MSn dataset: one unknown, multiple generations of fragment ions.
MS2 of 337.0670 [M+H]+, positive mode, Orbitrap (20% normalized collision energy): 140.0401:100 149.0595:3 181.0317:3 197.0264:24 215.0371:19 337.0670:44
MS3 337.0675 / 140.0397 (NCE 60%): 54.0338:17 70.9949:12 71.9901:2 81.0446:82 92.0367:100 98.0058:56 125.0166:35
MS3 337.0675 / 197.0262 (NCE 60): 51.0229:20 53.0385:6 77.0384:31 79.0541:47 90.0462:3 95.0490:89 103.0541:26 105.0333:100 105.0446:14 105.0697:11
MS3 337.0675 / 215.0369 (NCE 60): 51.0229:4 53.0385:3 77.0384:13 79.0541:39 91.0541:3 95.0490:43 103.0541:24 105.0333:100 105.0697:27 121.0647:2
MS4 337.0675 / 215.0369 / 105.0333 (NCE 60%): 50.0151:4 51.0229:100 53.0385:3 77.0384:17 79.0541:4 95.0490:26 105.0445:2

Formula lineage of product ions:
C15H17N2O3S2+, minus C9H9O3S gives C6H8N2S+
C15H17N2O3S2+, minus C6H8N2S gives C9H9O3S+
Formula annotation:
C15H16N2O3S2
Molecular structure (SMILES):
CSc1ccc(NS(=O)(=O)c2cccc3c2OCCC3)nc1
